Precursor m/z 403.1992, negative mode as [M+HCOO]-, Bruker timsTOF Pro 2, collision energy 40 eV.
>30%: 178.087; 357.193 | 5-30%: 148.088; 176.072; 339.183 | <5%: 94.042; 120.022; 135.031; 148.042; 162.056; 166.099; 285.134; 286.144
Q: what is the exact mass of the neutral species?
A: 358.2005
Q: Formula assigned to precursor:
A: C20H27N4O5-
Q: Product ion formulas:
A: 357.193 C19H25N4O3-, 339.183 C19H23N4O2-, 178.087 C10H12NO2-, 176.072 C10H10NO2-, 148.088 C8H10N3-
Q: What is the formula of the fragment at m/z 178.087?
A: C10H12NO2-
Q: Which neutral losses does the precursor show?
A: CH2O2 (formic acid from the adduct) to 357.193
Q: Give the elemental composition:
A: C19H26N4O3
Q: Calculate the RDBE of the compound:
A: 9
Q: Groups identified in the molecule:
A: amide; alcohol; benzene ring
Q: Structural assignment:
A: c1cc(OC(C)C)ccc1C(=O)NCC1CC(c2nncn2C)CC1O
